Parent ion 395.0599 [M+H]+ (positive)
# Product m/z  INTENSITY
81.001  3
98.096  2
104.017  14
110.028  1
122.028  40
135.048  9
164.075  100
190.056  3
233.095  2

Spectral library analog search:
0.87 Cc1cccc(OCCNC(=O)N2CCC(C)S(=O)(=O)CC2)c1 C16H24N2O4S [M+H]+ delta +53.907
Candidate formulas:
C15H20Cl2N2O4S (+1.4 ppm), C18H6N10S (+7.3 ppm), C15H19ClO8S (+9.4 ppm); 228 CHNOPSFCl formulas within 10 ppm
Which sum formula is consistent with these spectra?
C15H20Cl2N2O4S
What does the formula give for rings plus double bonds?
6
Which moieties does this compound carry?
sulfone; urea; benzene ring; aryl chloride
Write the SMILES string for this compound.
CC1CCN(C(=O)NCCOc2ccc(Cl)c(Cl)c2)CCS1(=O)=O
Which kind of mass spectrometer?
Bruker timsTOF Pro 2
Collision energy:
40 eV
Collision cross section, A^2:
186.3
